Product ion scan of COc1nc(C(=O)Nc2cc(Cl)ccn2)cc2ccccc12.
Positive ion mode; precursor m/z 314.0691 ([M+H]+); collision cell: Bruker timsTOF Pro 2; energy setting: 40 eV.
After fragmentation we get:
Intense (> 30 %): m/z 143.0371 158.0607 [C10H8NO+]
Moderate (5–30 %): m/z 176.0712
Faint (≤ 5 %): m/z 115.0422 [C8H5N+] 131.0497
